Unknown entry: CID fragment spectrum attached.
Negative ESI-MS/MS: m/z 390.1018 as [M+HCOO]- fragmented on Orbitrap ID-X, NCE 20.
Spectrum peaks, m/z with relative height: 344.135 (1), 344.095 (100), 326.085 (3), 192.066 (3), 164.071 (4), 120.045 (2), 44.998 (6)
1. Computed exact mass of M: 345.1035
2. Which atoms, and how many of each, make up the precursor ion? C19H20NO6S-
3. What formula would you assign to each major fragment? 344.095 C18H18NO4S-; 44.998 CHO2-
4. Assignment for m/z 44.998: CHO2-
5. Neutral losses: CH2O2 (formic acid from the adduct) to 344.095
6. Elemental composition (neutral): C18H19NO4S
7. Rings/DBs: 10
8. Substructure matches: ester; amide; alcohol; methoxy; benzene ring; thiophene
9. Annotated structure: COC(=O)c1ccc(C(=O)NCC2(O)CCCc3sccc32)cc1
10. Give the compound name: methyl 4-{[(4-hydroxy-4,5,6,7-tetrahydro-1-benzothiophen-4-yl)methyl]carbamoyl}benzoate
